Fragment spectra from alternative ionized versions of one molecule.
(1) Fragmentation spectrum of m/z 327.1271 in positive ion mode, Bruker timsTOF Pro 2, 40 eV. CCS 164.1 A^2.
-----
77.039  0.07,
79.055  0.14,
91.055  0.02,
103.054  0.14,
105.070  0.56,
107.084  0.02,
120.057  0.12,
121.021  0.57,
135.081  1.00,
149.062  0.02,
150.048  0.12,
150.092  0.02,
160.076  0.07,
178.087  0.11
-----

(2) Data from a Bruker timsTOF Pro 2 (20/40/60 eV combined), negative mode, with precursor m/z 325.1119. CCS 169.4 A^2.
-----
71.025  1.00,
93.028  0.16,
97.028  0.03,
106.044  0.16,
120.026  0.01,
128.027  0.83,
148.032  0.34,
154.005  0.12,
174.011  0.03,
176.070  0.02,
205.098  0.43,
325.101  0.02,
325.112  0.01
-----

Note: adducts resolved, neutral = 326.1198 from 327.1271 as [M+H]+; 326.1192 from 325.1119 as [M-H]-.
{"formula": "C14H16F2N4O3", "fragments": "from the [M-H]- precursor, 205.098 C11H13N2O2-; 148.032 C4H4F2N3O-; 128.027 C4H3FN3O-; 93.028 C2H3F2N2-; 71.025 C2H3N2O-", "smiles": "O(C)c1cccc(CCNC(=O)NCc2nc(C(F)F)no2)c1"}
